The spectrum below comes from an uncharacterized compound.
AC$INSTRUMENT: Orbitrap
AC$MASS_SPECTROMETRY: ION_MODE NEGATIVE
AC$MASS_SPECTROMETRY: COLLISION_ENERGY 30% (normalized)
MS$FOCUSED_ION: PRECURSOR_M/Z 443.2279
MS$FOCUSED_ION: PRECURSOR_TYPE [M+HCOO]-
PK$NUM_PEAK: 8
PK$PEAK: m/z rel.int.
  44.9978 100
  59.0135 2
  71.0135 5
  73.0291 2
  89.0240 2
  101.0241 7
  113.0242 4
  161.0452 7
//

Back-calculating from [M+HCOO]-, 443.2279 - 44.9982 yields a neutral mass of 398.2297 Da.
Candidate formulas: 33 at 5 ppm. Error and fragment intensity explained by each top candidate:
C15H35N4O6P +0.7 ppm, 100%
C18H26N10O +1.5 ppm, 100%
C21H34O7 -1.9 ppm, 100%
C19H33F3O5 +4.2 ppm, 100%
C17H30N6O5 +4.8 ppm, 100%
Tie-break: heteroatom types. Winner C21H34O7 (-1.9 ppm, RDBE 5); runner-up C18H26N10O needs more element kinds.
Annotated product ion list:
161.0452 C6H9O5-, loss of C16H26O4
113.0242 C5H5O3-, loss of C17H30O6; hexuronic-acid or hexose ring fragment
101.0241 C4H5O3-, loss of C18H30O6
71.0135 C3H3O2-, loss of C19H32O7
44.9978 CHO2-, loss of C21H34O7
The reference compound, CC1=CC2C(CC1OC1OC(CO)C(O)C(O)C1O)C(C)CC(=O)C2C(C)C, has the formula C21H34O7.
Which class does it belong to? Lipids and lipid-like molecules > Prenol lipids > Terpene glycosides
